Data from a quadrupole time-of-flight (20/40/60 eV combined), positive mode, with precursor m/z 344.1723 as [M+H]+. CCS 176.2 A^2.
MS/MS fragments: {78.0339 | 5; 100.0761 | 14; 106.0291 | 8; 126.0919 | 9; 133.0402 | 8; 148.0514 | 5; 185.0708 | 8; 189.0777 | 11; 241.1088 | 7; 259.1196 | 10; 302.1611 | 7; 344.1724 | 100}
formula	C17H21N5O3
smiles	CC(=O)N1CCOC2CCN(c3ncccc3-c3nc(C)no3)CC21
